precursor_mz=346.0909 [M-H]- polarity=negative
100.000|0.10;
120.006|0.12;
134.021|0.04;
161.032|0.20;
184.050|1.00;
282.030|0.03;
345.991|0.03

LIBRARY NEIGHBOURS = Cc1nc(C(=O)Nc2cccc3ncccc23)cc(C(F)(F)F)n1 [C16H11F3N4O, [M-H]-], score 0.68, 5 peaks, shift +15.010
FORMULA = C16H12F3N5O
RDBE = 12
SMILES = Cc1nc(C(=O)Nc2cccc(-c3ccn[nH]3)c2)cc(C(F)(F)F)n1
INSTRUMENT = Orbitrap ID-X
COLLISION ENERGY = NCE 45
